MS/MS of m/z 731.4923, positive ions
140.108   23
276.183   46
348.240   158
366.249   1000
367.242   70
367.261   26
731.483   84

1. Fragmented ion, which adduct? [2M+H]+
2. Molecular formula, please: C18H31N5O3
3. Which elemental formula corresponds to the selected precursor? C36H63N10O6+
4. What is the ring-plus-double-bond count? 6
5. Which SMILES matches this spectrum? CCC(C)(O)CN1CC2(C1)CN(C(=O)CCc1nnc[nH]1)CC(C)(C)O2
6. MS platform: Bruker timsTOF Pro 2
7. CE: stepped 20/40/60 eV
